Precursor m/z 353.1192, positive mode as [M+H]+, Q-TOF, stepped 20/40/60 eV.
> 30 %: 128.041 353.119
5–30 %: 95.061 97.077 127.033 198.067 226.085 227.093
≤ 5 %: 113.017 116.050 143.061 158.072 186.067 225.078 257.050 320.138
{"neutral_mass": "352.1106", "candidate_formulas": "C12H24Cl2F2N2O3 (-3.6 ppm), C17H16N6OS (+3.7 ppm), C9H15ClF2N10O (+9.2 ppm); 100 CHNOPSFCl formulas within 10 ppm", "formula": "C17H16N6OS", "fragments": "227.093 C12H11N4O+; 226.085 C12H10N4O+; 128.041 C5H8N2S+; 127.033 C5H7N2S+; 97.077 C5H9N2+; 95.061 C5H7N2+", "groups": "thioether, benzene ring, imidazole, pyrazole, pyrimidine", "smiles": "c1(C)[nH]c(SCc2nc3c(cnn3-c3ccccc3)c(=O)[nH]2)nc1C"}
